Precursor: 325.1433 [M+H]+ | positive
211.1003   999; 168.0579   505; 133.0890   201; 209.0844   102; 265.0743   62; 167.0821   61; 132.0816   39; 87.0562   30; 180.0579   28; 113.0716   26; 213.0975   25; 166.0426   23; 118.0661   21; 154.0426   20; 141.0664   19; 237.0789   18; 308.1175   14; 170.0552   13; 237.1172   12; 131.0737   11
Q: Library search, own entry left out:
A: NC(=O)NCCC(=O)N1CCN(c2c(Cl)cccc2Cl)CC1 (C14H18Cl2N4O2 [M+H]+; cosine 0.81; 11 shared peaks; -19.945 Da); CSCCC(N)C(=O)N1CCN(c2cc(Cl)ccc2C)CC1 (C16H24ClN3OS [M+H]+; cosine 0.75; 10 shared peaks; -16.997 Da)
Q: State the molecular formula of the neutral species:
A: C15H21ClN4O2
Q: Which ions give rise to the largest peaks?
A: 265.0743 C13H14ClN2O2+; 211.1003 C11H16ClN2+; 209.0844 C11H14ClN2+; 168.0579 C9H11ClN+; 133.0890 C9H11N+
Q: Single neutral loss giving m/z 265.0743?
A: C2H8N2
Q: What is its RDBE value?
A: 7
Q: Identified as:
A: [(2S)-1-[4-(3-chloro-2-methylphenyl)piperazin-1-yl]-1-oxopropan-2-yl]urea
Q: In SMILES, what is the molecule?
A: Cc1c(Cl)cccc1N1CCN(C(=O)C(C)NC(N)=O)CC1
Q: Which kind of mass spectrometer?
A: Bruker timsTOF Pro 2
Q: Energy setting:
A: 40 eV
Q: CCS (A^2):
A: 171.0
